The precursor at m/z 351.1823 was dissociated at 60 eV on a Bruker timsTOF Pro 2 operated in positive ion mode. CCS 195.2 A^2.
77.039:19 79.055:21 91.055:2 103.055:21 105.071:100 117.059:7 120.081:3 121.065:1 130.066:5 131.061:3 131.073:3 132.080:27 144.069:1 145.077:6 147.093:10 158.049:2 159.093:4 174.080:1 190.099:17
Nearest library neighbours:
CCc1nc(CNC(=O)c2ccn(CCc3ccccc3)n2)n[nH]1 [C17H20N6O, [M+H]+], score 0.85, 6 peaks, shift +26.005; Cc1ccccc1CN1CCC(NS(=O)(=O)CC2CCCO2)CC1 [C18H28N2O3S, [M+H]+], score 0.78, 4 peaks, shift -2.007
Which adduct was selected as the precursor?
[M+H]+
Neutral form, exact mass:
350.1743
Anyone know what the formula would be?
C20H22N4O2
Precursor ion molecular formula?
C20H23N4O2+
Candidate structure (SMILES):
c1cccc(C(C)NC(=O)Cn2c(=O)ncn2-c2cc(C)ccc2C)c1
